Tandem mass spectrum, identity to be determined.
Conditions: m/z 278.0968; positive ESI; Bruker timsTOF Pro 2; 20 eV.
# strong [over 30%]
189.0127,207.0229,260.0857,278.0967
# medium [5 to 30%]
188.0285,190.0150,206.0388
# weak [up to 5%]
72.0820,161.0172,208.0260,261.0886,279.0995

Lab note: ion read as [M+H]+, so M = 278.0968 - 1.0073 = 277.0895 Da.
10 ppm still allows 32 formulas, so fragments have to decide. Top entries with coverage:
C7H14F3N3O5 +3.5 ppm, 92%
C13H15N3O2S +3.7 ppm, 92%
C12H17ClFNO3 +5.1 ppm, 92%
C11H17FNO4P +5.8 ppm, 92%
C7H18Cl2FN5O +8.2 ppm, 91%
Both C13H15N3O2S and C7H14F3N3O5 account for the product ions equally. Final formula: C13H15N3O2S (+3.7 ppm, RDBE 8).
Consistent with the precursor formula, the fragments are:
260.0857 C13H14N3OS+, loss of water (H2O)
206.0388 C9H8N3OS+, loss of C4H8O
189.0127 C9H5N2OS+, loss of C4H11NO
188.0285 C9H6N3S+, loss of C4H10O2
Interpreted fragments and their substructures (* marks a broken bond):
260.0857 *CC(CC)NC(=O)c1csc(-c2ccccn2)n1
206.0388 *NC(=O)c1csc(-c2ccccn2)n1
189.0127 *C(=O)c1csc(-c2ccccn2)n1
Note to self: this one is CCC(CO)NC(=O)c1csc(-c2ccccn2)n1, C13H15N3O2S.
